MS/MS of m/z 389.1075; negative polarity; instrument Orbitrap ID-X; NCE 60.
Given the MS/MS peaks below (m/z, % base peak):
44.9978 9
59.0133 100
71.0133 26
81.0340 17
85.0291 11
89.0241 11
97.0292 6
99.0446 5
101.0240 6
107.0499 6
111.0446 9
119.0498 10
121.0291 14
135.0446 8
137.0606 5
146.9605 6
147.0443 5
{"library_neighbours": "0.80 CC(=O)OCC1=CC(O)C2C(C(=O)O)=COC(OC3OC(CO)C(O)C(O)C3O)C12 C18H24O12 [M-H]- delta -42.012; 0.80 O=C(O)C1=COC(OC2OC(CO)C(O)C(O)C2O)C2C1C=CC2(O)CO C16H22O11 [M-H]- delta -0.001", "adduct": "[M-H]-", "neutral_mass": "390.1162", "formula": "C16H22O11", "precursor_ion": "C16H21O11-", "class": "Prenol lipids / Terpene glycosides", "smiles": "O=C(O)C1=COC(OC2OC(CO)C(O)C(O)C2O)C2C(CO)=CC(O)C12", "name": "Deacetylasperulosidic acid"}
